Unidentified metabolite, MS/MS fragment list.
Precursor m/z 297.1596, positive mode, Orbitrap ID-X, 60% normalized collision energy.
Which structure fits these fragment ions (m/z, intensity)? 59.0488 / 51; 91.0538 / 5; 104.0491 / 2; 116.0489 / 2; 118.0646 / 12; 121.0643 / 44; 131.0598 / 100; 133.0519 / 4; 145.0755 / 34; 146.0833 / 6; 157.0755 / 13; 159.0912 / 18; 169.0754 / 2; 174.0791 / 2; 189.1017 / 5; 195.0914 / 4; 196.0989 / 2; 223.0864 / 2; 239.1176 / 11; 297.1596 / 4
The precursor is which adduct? [M+H]+
Theoretical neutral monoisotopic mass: 296.1525
Composition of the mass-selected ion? C18H21N2O2+
Which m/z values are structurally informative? 121.0643 = methoxybenzyl; 91.0538 = benzyl/tropylium
Provide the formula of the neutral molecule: C18H20N2O2
List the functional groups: methoxy, benzene ring, imidazole
Q: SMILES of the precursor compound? COCCn1c(Cc2ccc(OC)cc2)nc2ccccc21
